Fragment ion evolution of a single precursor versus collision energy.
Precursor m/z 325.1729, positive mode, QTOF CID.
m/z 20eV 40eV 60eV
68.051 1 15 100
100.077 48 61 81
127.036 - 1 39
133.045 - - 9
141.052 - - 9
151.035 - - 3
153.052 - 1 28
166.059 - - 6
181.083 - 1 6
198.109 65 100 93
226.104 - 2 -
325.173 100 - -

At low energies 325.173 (C17H23F2N2O2+) dominates the spectrum; 68.051 (C4H6N+) does so at high energies.
Adduct	[M+H]+
Formula	C17H22F2N2O2
Smiles	Fc1ccc(C2CCN(C(=O)C3CC(OC)CN3)CC2)cc1F
